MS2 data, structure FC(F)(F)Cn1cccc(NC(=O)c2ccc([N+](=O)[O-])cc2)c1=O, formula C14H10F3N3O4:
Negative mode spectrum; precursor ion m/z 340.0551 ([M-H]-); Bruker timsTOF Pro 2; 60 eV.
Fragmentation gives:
big peaks, above 30% of base peak: 108.0257 118.0307 122.0249 161.0348 210.0609
mid-size peaks, 5-30%: 101.0139 131.0377 150.0242 177.0127 178.0495 178.0558 180.0691 189.0434 190.0534 198.0592 226.0565
CCS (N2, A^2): 172.4
